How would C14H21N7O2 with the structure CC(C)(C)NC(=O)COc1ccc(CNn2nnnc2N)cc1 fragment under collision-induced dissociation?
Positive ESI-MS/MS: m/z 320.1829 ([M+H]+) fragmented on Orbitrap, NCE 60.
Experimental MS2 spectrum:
m/z 41.038  5 <C3H5+>, 43.054  5 <C3H7+>, 57.070  10 <C4H9+>, 58.028  100 <C2H4NO+>, 69.069  22, 71.085  6, 72.080  13 <C4H10N+>, 97.064  6 <C6H9O+>, 106.065  3 <C7H8N+>, 107.049  20 <C7H7O+>, 114.091  9 <C6H12NO+>, 120.044  5 <C7H6NO+>, 122.060  7 <C7H8NO+>
